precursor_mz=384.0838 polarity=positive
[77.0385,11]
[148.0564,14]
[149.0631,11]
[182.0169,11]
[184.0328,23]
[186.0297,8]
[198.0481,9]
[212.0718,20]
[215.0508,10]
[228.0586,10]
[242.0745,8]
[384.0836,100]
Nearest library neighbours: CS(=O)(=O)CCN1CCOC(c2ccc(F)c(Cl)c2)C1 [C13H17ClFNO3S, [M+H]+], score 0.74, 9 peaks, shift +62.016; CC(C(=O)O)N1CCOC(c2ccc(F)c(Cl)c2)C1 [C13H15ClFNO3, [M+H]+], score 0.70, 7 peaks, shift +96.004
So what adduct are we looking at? [M+H]+
What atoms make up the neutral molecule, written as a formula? C18H19ClFNO3S
Interpreted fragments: 242.0745 C12H14ClFNO+; 228.0586 C11H12ClFNO+; 198.0481 C10H10ClFN+; 184.0328 C9H8ClFN+; 182.0169 C9H6ClFN+; 148.0564 C9H7FN+; 77.0385 C6H5+
Which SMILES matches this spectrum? O=S(=O)(CCN1CCOC(c2ccc(F)c(Cl)c2)C1)c1ccccc1
MS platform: Bruker timsTOF Pro 2
Energy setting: stepped 20/40/60 eV
Collision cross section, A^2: 190.2
